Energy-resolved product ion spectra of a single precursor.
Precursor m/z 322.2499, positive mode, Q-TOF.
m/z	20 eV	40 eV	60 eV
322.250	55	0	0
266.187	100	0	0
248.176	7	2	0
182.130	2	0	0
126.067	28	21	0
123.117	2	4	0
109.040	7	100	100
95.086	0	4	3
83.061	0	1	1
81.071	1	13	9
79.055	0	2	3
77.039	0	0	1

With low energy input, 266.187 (C14H24N3O2+) is the prominent product ion; with high energy input, 109.040 (C5H5N2O+) is.
- Adduct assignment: [M+H]+
- what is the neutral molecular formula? C18H31N3O2
- Which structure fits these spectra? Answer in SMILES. Cc1cc(C(=O)NC(CCO)C2CCCCC2)nn1C(C)(C)C
- Chemical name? 1-tert-butyl-N-(1-cyclohexyl-3-hydroxypropyl)-5-methyl-1H-pyrazole-3-carboxamide
